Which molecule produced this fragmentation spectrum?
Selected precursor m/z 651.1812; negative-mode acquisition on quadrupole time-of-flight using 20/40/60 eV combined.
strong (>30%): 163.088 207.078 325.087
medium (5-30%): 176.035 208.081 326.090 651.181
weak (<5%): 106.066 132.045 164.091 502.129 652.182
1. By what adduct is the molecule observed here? [2M-H]-
2. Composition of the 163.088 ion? C9H11N2O-
3. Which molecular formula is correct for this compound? C14H18N2O5S
4. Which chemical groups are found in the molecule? carboxylic acid; sulfone; urea; benzene ring
5. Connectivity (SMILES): C1(N(C)C(=O)NCc2cccc(C(=O)O)c2)CCS(=O)(=O)C1
